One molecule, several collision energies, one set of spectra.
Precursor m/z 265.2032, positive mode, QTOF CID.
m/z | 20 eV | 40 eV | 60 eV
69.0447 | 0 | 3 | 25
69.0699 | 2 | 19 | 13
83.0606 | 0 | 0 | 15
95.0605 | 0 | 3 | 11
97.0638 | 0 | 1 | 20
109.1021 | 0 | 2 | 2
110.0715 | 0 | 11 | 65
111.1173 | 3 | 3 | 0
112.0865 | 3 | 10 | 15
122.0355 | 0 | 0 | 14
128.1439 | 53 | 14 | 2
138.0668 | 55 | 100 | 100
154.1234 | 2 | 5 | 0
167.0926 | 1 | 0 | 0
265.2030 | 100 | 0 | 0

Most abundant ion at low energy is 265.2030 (C14H25N4O+); at high energy it is 138.0668 (C6H8N3O+).
{"adduct": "[M+H]+", "fragments": "138.0668 C6H8N3O+, 128.1439 C8H18N+, 122.0355 C5H4N3O+, 112.0865 C5H10N3+, 110.0715 C5H8N3+, 97.0638 C6H9O+, 95.0605 C5H7N2+, 83.0606 C4H7N2+", "formula": "C14H24N4O", "smiles": "Cc1cc(NC(=O)N2CCCCC2C(C)C)nn1C"}
